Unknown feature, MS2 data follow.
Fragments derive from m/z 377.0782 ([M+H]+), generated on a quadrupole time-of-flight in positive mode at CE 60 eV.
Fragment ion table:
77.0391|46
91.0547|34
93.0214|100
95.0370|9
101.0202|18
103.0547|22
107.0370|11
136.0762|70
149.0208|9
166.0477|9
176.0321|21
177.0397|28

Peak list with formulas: 136.0762 C8H10NO+; 103.0547 C8H7+; 93.0214 C5H3NO+; 91.0547 C7H7+; 77.0391 C6H5+. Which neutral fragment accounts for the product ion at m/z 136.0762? C7H6F3NO3S. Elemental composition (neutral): C15H15F3N2O4S. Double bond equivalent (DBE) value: 8. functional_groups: sulfonamide; pyridine; pyrrolidine; furan; trifluoromethyl. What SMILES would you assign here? O=S(=O)(c1ccc(OCC(F)(F)F)nc1)N1CCCC1c1ccco1.
